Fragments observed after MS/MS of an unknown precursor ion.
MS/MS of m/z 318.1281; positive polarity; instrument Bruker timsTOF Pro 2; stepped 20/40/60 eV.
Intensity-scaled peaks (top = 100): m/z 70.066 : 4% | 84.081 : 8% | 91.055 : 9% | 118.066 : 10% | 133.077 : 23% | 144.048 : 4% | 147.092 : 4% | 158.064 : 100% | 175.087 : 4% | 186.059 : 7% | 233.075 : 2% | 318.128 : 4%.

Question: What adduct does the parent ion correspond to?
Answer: [M+H]+
Question: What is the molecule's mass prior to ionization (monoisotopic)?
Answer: 317.1198
Question: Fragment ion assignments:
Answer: 158.064 C7H12NOS+; 133.077 C8H9N2+; 91.055 C7H7+
Question: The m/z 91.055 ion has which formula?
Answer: C7H7+
Question: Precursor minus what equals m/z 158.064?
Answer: C9H8N2O
Question: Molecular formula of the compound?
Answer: C16H19N3O2S
Question: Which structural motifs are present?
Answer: amide; thioether; benzene ring
Question: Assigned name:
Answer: 2-({[3-(4-methylphenyl)-1,2,4-oxadiazol-5-yl]methyl}sulfanyl)-N-(prop-2-en-1-yl)propanamide
Question: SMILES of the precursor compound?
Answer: C=CCNC(=O)C(C)SCc1nc(-c2ccc(C)cc2)no1
